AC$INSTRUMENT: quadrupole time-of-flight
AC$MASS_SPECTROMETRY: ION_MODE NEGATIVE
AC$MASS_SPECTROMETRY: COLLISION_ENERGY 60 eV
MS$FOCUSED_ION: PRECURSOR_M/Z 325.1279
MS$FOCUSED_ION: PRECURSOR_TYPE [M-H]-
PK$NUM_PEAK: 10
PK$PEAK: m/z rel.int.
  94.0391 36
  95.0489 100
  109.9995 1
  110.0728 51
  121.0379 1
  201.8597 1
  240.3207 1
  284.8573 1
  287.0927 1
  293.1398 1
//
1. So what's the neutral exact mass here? 326.1354
2. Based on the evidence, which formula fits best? C15H17F3N4O
3. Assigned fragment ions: 110.0728 C5H8N3-, 94.0391 C4H4N3-
4. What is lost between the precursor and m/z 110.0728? C10H8F3NO
5. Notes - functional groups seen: amide, benzene ring, trifluoromethyl
6. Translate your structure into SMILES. CC(C)c1nncn1CCNC(=O)c1ccc(C(F)(F)F)cc1
7. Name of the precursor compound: N-{2-[3-(propan-2-yl)-4H-1,2,4-triazol-4-yl]ethyl}-4-(trifluoromethyl)benzamide
